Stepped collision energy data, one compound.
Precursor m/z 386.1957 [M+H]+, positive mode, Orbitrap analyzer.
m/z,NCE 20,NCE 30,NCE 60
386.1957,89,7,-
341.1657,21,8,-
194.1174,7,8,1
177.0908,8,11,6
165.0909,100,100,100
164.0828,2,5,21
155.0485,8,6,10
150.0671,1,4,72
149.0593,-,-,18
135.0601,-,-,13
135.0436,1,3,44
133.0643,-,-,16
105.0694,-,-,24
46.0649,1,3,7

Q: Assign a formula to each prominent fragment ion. 177.0908 C11H13O2+, 165.0909 C10H13O2+, 164.0828 C10H12O2+, 155.0485 C11H7O+, 150.0671 C9H10O2+, 149.0593 C9H9O2+, 135.0436 C8H7O2+, 133.0643 C9H9O+. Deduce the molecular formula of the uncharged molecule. C22H27NO5. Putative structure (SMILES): COc1ccc(CCNC(=O)COc2cccc3c2OC(C)(C)C3)cc1OC.
